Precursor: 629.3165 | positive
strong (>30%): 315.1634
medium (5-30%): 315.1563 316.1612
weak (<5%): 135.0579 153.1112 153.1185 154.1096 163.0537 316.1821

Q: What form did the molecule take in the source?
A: [2M+H]+
Q: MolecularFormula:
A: C17H19FN4O
Q: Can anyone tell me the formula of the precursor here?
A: C34H39F2N8O2+
Q: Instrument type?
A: Bruker timsTOF Pro 2
Q: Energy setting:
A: 40 eV
Q: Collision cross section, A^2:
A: 242.0
